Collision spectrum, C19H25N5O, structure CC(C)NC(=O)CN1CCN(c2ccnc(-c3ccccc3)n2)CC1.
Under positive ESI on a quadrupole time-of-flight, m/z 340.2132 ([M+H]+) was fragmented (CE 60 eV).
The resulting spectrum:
mz,intensity,formula
82.0662,4,C5H8N+
95.0615,16,C5H7N2+
104.0507,29,
128.0508,12,
129.0582,10,
130.0653,5,
155.0613,86,C10H7N2+
156.0688,57,C10H8N2+
157.0763,21,C10H9N2+
170.0848,14,
171.0913,44,
172.0900,10,
184.0879,66,C11H10N3+
196.0881,8,C12H10N3+
198.1038,100,C12H12N3+
210.1032,4,C13H12N3+
212.1191,7,C13H14N3+
224.1190,48,C14H14N3+
226.1349,10,C14H16N3+
253.1456,6,C15H17N4+
